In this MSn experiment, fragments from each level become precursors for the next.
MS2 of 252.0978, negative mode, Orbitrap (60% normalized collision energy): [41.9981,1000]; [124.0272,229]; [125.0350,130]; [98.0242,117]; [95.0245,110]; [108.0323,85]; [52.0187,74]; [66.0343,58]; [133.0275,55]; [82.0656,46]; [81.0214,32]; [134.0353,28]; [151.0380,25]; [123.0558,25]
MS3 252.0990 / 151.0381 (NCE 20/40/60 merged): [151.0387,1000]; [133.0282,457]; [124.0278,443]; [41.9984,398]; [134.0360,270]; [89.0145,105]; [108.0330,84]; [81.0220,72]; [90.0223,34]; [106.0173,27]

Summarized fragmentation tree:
C11H14N3O4-, minus C5H9O2 gives C6H5N3O2-
Which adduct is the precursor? [M-H]-. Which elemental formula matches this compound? C11H15N3O4. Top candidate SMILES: CC(C)CC(NC(=O)c1ccc(=O)[nH]n1)C(=O)O.
